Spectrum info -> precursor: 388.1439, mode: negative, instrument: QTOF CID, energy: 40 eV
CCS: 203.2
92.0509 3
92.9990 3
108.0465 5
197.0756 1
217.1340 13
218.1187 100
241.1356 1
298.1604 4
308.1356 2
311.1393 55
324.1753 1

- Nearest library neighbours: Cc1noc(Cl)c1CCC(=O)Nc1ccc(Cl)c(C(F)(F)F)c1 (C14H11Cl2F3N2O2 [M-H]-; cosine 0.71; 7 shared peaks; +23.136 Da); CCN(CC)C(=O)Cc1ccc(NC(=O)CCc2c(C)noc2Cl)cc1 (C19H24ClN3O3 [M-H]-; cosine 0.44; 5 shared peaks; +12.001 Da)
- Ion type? [M-H]-
- Formula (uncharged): C20H24ClN3O3
- Give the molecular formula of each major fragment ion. 311.1393 C18H19N2O3-, 217.1340 C13H17N2O-, 108.0465 C6H6NO-
- SMILES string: Cc1noc(Cl)c1CCC(=O)Nc1ccc(C(=O)N2CCCCCC2)cc1
